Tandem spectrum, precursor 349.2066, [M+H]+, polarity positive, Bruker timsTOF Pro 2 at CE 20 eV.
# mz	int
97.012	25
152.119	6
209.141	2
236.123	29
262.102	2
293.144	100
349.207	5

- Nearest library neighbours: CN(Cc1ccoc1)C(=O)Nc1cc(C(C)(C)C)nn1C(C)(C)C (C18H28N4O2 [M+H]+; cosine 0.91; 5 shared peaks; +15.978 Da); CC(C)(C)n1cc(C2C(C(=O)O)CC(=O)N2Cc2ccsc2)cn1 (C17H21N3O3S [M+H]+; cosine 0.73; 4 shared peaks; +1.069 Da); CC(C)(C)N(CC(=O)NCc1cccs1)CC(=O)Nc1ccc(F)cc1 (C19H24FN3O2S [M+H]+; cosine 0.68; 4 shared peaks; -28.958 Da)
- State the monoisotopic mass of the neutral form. 348.1984
- Formula: C18H28N4OS
- Major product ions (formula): 293.144 C14H21N4OS+; 97.012 C5H5S+
- Characteristic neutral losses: C4H8 (butene) to 293.144
- Which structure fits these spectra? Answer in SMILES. n1c(C(C)(C)C)cc(NC(=O)N(C)Cc2cccs2)n1C(C)(C)C
